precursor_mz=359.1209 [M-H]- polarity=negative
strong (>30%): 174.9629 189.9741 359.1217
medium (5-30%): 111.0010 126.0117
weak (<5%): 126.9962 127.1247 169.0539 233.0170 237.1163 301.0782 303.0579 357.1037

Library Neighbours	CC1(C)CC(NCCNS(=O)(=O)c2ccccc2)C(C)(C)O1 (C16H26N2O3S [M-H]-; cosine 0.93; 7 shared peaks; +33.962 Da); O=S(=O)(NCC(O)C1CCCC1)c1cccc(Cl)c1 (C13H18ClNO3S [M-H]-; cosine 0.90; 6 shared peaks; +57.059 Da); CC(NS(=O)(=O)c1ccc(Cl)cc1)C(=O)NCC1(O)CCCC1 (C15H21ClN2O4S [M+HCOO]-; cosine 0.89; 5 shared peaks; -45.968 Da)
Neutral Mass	360.1274
Candidate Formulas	C15H22F5O2P (+1.2 ppm), C16H25ClN2O3S (+2.0 ppm), C13H29ClN2O3S2 (-7.3 ppm), C11H21N8O2PS (+10.0 ppm); 98 CHNOPSFCl formulas within 10 ppm
Formula	C16H25ClN2O3S
Fragments	189.9741 C6H5ClNO2S-; 174.9629 C6H4ClO2S-; 111.0010 C6H4Cl-
Smiles	CC1(C)CC(NCCNS(=O)(=O)c2cccc(Cl)c2)C(C)(C)O1
Instrument	Bruker timsTOF Pro 2
Collision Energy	40 eV
Ccs	187.5
